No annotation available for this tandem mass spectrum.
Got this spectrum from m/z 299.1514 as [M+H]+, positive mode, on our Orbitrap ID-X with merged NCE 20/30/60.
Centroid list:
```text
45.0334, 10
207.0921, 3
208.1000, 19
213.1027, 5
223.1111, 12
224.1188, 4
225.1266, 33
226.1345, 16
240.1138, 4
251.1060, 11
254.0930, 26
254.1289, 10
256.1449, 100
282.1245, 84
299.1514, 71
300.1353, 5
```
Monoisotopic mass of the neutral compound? 298.1430. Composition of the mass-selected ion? C16H19N4O2+. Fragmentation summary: 282.1245 C16H16N3O2+; 256.1449 C15H18N3O+; 254.0930 C14H12N3O2+; 226.1345 C14H16N3+; 208.1000 C14H12N2+. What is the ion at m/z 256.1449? C15H18N3O+. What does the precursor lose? H3N (ammonia) to 282.1245, CHNO (isocyanic acid) to 256.1449. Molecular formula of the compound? C16H18N4O2. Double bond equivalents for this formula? 10. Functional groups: methoxy, urea, pyridine. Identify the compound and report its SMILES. COCc1cncc(-c2cnc3c(c2)CCCN3C(N)=O)c1.
